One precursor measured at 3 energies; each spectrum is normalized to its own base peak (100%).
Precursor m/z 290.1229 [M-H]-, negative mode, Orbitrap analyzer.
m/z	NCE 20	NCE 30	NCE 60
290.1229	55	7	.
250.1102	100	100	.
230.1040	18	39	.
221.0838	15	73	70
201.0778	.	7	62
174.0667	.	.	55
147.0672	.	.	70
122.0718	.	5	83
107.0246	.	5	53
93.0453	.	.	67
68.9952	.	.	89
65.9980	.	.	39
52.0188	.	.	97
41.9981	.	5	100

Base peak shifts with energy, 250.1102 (C11H13FN5O-) first, then 41.9981 (CNO-) at the top of the ramp.
1. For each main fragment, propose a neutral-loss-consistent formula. 250.1102 C11H13FN5O-, 230.1040 C11H12N5O-, 221.0838 C10H10FN4O-, 174.0667 C9H8N3O-, 147.0672 C7H7N4-, 122.0718 C6H8N3-, 107.0246 C5H3N2O-, 93.0453 C5H5N2-
2. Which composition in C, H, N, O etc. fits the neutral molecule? C11H16F3N5O
3. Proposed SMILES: NCCC(NC(=O)c1n[nH]c2c1CNCC2)C(F)(F)F
